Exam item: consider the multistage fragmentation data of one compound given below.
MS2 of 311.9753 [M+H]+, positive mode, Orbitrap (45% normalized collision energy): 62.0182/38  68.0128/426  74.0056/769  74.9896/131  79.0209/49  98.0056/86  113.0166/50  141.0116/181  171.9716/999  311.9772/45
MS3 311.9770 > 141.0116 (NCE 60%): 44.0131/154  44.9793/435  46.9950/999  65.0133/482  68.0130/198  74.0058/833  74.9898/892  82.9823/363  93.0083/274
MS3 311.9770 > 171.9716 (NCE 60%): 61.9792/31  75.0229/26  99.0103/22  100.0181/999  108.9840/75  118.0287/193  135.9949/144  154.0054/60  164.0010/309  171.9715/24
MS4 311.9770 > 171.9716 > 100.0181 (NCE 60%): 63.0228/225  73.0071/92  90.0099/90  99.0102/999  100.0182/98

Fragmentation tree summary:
C12H8Cl2N3OS+ -(C7H3Cl2N)-> C5H5N2OS+
1. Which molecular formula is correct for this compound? C12H7Cl2N3OS
2. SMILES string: CSc1nc(-c2ccc(Cl)cc2Cl)[nH]c(=O)c1C#N
